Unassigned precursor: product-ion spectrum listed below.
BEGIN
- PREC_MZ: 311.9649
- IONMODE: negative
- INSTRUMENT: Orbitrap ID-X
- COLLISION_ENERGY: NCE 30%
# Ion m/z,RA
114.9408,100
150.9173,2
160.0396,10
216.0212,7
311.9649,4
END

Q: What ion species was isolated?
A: [M-H]-
Q: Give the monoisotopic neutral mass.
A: 312.9731
Q: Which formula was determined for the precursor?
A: C13H8Cl2NO2S-
Q: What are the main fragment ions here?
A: 160.0396 C9H6NO2-, 114.9408 C4ClS-
Q: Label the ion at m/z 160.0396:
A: C9H6NO2-
Q: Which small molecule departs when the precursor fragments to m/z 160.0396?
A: C4H2Cl2S
Q: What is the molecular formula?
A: C13H9Cl2NO2S
Q: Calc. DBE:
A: 9
Q: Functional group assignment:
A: amide; ketone; benzene ring; thiophene; aryl chloride
Q: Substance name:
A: N-(4-acetylphenyl)-2,5-dichlorothiophene-3-carboxamide
Q: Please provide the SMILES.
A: CC(=O)c1ccc(NC(=O)c2cc(Cl)sc2Cl)cc1
